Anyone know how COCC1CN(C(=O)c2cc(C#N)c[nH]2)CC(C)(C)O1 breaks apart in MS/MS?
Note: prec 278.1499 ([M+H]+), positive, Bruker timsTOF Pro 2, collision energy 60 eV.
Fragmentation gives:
high [30-100%]: [84.0812, 91.0291, 119.0240]
mid [5-30%]: [64.0179, 71.0490, 72.0814, 82.0657, 94.0646, 95.0726, 105.0451]
low [0-5%]: [67.0537, 77.0385, 79.0546, 80.0496, 93.0455, 105.0412, 110.0956, 128.1067]
CCS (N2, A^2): 167.5
